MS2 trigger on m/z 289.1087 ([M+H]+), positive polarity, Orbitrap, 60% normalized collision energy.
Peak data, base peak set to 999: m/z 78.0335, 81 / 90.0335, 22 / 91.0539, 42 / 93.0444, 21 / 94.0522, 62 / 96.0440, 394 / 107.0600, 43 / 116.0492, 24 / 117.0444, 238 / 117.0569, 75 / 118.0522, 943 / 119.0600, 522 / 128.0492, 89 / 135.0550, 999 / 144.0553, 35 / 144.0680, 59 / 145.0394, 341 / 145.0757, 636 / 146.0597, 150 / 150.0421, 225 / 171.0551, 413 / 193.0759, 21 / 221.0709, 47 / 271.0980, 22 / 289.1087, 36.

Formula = C17H12N4O
Smiles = O=C(Nc1cnc2ccccc2c1)c1ccc2nccn2c1
